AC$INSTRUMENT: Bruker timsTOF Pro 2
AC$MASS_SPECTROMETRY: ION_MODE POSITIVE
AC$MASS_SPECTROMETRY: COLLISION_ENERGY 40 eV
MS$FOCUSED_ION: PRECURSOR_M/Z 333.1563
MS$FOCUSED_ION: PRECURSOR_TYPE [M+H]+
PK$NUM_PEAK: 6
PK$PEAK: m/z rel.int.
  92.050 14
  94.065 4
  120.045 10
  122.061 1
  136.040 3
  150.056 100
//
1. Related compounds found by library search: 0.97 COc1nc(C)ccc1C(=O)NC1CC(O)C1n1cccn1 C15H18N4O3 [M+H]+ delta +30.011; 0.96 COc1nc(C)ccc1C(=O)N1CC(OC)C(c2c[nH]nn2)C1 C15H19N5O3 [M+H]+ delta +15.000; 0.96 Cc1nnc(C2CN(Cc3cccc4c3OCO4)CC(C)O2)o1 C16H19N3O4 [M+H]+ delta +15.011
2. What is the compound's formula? C16H20N4O4
3. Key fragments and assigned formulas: 150.056 C8H8NO2+, 136.040 C7H6NO2+, 120.045 C7H6NO+, 94.065 C6H8N+, 92.050 C6H6N+
4. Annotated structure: COc1nc(C)ccc1C(=O)N1CC(C)OC(c2nc(C)no2)C1
